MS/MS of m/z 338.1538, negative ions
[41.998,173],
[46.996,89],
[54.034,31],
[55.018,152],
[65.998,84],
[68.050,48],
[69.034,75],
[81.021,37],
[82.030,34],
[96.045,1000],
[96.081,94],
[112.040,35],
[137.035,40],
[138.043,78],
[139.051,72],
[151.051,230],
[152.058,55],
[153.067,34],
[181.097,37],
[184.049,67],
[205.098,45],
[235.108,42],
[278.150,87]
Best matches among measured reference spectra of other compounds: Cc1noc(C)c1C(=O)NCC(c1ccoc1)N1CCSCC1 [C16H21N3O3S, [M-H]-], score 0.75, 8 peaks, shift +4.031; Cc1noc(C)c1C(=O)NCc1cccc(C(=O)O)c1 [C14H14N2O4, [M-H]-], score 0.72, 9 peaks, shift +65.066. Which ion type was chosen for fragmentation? [M-H]-. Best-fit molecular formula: C16H25N3O3S. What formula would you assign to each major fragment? 151.051 C7H7N2O2-; 96.081 C6H10N-; 96.045 C5H6NO-; 55.018 C3H3O-; 41.998 CNO-. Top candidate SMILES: Cc1noc(C)c1C(=O)NCC1(N2CCSCC2)CCOCC1. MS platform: Orbitrap ID-X. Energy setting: NCE 60.
